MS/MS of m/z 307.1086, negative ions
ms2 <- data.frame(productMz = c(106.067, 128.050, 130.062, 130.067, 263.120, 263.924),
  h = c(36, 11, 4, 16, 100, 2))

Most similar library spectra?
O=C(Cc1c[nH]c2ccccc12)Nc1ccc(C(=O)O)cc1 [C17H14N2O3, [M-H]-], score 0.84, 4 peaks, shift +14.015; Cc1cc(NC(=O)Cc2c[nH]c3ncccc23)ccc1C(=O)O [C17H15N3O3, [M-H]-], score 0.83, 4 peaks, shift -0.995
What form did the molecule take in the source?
[M-H]-
Which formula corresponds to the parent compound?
C18H16N2O3
Notes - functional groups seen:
carboxylic acid; amide; benzene ring; indole
Enter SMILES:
O=C(O)Cc1cccc(NC(=O)Cc2c[nH]c3ccccc23)c1
Instrument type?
Bruker timsTOF Pro 2
Energy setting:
stepped 20/40/60 eV
Collision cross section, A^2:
180.4
